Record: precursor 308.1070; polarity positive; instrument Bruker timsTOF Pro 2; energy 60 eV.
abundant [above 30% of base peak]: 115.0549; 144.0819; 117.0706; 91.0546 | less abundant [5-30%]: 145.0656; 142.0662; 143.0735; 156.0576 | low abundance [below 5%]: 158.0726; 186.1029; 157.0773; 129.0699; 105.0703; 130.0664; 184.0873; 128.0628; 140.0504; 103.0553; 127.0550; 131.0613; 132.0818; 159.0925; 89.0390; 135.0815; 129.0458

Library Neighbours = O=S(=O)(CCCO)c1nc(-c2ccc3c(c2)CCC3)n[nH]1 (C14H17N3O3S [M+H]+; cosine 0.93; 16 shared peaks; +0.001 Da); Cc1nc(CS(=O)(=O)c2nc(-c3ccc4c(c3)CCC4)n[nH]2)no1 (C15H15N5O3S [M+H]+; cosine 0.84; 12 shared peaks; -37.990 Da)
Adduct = [M+H]+
Neutral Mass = 307.0991
Formula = C14H17N3O3S
Fragments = 117.0706 C9H9+; 115.0549 C9H7+; 91.0546 C7H7+
Diagnostic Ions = 91.0546 = benzyl/tropylium
Smiles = C1CCc2ccc(-c3n[nH]c(S(=O)(=O)CC(C)O)n3)cc21
